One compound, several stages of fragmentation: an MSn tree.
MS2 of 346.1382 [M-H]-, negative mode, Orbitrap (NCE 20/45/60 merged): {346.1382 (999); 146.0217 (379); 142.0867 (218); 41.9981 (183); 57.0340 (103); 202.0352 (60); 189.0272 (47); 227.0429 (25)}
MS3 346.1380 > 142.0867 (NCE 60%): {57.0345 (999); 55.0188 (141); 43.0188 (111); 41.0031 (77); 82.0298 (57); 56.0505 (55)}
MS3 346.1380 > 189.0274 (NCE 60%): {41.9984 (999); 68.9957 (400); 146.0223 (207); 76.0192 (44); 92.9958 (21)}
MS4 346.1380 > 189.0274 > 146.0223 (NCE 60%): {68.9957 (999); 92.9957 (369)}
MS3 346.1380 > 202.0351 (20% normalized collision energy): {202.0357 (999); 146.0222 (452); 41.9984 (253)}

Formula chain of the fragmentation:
C15H19F3N3O3- -(C8H7F3N2O)-> C7H12NO2-
C15H19F3N3O3- -(C5H16FNO3)-> C10H3F2N2-
C15H19F3N3O3- -(C4H15FNO3)-> C11H4F2N2-
Candidate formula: C15H20F3N3O3. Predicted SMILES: CC1COCC(CO)(CNC(=O)c2ccnc(C(F)(F)F)c2)N1C.
